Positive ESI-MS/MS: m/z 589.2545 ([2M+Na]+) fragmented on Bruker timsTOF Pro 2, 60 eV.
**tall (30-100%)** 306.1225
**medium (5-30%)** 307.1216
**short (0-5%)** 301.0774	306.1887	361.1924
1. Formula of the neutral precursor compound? C16H17N3O2
